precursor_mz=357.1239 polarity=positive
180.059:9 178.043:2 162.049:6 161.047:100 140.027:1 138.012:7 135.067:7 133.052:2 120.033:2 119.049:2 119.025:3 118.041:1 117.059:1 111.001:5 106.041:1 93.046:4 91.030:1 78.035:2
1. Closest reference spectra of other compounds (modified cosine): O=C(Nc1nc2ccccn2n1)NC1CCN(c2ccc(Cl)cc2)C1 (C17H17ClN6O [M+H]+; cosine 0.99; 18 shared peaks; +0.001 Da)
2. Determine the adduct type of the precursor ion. [M+H]+
3. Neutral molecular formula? C17H17ClN6O
4. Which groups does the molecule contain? aniline nitrogen; urea; benzene ring; pyridine; pyrrolidine; aryl chloride
5. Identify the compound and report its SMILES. O=C(Nc1nc2ccccn2n1)NC1CCN(c2cccc(Cl)c2)C1
6. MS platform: Bruker timsTOF Pro 2
7. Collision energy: 60 eV
8. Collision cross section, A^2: 187.6
